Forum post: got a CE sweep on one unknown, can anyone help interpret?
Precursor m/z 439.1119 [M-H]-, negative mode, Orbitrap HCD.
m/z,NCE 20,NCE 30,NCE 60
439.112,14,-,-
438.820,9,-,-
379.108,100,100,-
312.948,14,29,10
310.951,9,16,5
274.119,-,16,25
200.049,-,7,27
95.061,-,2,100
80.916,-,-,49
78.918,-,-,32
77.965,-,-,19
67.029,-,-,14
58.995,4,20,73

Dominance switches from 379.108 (C16H19N4O5S-) to 95.061 (C5H7N2-) across the collision energy range.
FORMULA	C18H24N4O5S2
SMILES	CCn1cc(C(=O)Nc2cc(OC)cc(OC)c2)c(S(=O)(=O)N2CCSCC2)n1
NAME	N-(3,5-DIMETHOXYPHENYL)-1-ETHYL-3-(THIOMORPHOLINE-4-SULFONYL)-1H-PYRAZOLE-4-CARBOXAMIDE
